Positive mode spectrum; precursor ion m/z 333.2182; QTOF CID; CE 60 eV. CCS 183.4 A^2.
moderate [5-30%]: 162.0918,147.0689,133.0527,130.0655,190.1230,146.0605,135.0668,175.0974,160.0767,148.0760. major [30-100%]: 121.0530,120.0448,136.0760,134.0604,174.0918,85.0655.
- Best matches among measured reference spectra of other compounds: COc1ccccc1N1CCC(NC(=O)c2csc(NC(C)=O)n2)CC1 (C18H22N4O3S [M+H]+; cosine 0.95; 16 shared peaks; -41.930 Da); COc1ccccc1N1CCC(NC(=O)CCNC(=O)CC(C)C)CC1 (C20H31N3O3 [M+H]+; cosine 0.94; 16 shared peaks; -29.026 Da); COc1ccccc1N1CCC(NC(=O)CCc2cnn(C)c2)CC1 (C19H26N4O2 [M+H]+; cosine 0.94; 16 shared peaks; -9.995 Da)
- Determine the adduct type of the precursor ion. [M+H]+
- What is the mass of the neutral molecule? 332.2100
- Formula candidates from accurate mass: C18H33ClO3 (-2.7 ppm), C19H28N2O3 (+2.8 ppm), C17H25FN6 (-4.7 ppm), C19H28F4 (-5.4 ppm); 18 CHNOPSFCl formulas within 10 ppm
- What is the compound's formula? C19H28N2O3
- Report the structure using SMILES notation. COc1ccccc1N1CCC(NC(=O)CC2CCCCO2)CC1
